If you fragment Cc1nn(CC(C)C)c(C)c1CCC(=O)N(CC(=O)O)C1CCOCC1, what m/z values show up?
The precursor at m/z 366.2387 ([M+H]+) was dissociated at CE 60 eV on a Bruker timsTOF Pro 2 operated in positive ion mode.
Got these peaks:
m/z = 109.0768 rel = 100 id = C6H9N2+ / m/z = 123.0926 rel = 3 id = C7H11N2+ / m/z = 151.0879 rel = 3 id = C8H11N2O+ / m/z = 165.1396 rel = 11 id = C10H17N2+ / m/z = 169.0981 rel = 16 / m/z = 225.1604 rel = 2
Ion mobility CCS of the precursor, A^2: 188.4
